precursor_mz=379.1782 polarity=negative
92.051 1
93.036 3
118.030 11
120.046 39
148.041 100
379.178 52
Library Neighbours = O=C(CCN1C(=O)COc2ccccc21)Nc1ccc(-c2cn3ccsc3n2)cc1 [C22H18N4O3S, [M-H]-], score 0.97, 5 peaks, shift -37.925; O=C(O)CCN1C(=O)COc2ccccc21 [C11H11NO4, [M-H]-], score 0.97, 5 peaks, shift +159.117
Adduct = [M-H]-
Candidate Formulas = C14H30ClN6O2P (-0.4 ppm), C12H26FN8O3P (+1.4 ppm), C21H24N4O3 (+1.7 ppm), C13H28N6O5S (+3.4 ppm), C15H25N8O2P (+4.4 ppm); 69 CHNOPSFCl formulas within 10 ppm
Formula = C21H24N4O3
Precursor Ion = C21H23N4O3-
Fragments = 148.041 C8H6NO2-; 120.046 C7H6NO-; 118.030 C7H4NO-
Groups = amide, lactam, benzene ring, pyridine, piperidine
Smiles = O=C(CCN1C(=O)COc2ccccc21)Nc1cnccc1N1CCCCC1
Name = 3-(3-oxo-3,4-dihydro-2H-1,4-benzoxazin-4-yl)-N-[4-(piperidin-1-yl)pyridin-3-yl]propanamide
Instrument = Bruker timsTOF Pro 2
Collision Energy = stepped 20/40/60 eV
Ccs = 190.1
